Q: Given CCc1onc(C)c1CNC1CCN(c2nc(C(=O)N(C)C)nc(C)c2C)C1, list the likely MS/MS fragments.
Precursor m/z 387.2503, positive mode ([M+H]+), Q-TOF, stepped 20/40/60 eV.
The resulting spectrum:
# MAJOR (>30%)
264.182 [C13H22N5O+] 387.251 [C20H31N6O2+]
# MODERATE (5-30%)
68.050 [C4H6N+] 124.076 [C7H10NO+] 163.099 [C8H11N4+] 191.130 [C10H15N4+] 219.125 [C11H15N4O+] 247.155 [C13H19N4O+]
# MINOR (<5%)
146.072 [C8H8N3+] 174.103 [C10H12N3+]
CCS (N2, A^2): 187.3
